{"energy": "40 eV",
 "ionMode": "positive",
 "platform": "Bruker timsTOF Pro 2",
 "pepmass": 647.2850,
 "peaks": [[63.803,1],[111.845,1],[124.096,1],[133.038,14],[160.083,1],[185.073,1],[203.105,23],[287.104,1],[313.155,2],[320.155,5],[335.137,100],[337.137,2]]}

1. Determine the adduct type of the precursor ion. [2M+Na]+
2. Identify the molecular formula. C18H20N2O3
3. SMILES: [nH]1cccc1C(=O)NC1(c2ccc3c(c2)OCCO3)CCCC1
